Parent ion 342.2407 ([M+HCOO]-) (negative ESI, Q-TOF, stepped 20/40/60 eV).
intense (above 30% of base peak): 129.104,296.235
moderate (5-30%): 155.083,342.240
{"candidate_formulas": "C16H31N3O2 (+2.9 ppm), C9H28FN9O (+8.1 ppm), C11H29F2N7 (-9.3 ppm)", "formula": "C16H31N3O2", "smiles": "CC(C)(C)C(NC(=O)NCC1CCCCCCC1)C(N)=O"}
